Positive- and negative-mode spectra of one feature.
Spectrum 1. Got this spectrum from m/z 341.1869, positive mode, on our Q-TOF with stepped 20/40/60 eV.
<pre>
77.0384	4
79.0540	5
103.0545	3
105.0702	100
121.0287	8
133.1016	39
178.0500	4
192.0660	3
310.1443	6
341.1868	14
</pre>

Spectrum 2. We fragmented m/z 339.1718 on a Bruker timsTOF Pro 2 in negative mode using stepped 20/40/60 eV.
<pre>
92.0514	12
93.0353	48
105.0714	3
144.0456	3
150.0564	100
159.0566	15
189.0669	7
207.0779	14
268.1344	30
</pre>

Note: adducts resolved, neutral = 340.1796 from 341.1869 as [M+H]+; 340.1791 from 339.1718 as [M-H]-.
- Write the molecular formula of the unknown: C20H24N2O3
- Label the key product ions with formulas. from the [M-H]- precursor, 268.1344 C17H18NO2-; 207.0779 C10H11N2O3-; 159.0566 C9H7N2O-; 150.0564 C8H8NO2-; 93.0353 C6H5O-
- Structural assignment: CNC(=O)c1ccccc1OCC(=O)NC(C)Cc1ccccc1C
